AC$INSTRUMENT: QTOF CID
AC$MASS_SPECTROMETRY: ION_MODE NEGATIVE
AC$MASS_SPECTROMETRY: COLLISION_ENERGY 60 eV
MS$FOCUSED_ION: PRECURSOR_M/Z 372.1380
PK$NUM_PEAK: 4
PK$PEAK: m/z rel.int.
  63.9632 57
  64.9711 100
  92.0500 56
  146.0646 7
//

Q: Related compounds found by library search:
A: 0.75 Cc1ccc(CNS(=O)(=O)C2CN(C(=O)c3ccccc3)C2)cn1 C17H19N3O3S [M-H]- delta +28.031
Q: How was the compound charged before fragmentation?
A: [M-H]-
Q: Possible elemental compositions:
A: C14H24ClN7OS (+0.3 ppm), C13H24N7O2PS (+0.8 ppm), C19H23N3O3S (-2.0 ppm), C15H26ClF2NO5 (-4.0 ppm); 91 CHNOPSFCl formulas within 10 ppm
Q: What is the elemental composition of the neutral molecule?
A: C19H23N3O3S
Q: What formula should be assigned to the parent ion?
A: C19H22N3O3S-
Q: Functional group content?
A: amide, sulfonamide, benzene ring, pyridine, piperidine
Q: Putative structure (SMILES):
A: c1ccccc1C(=O)N1CCCC(S(=O)(=O)NCc2ccc(C)nc2)C1
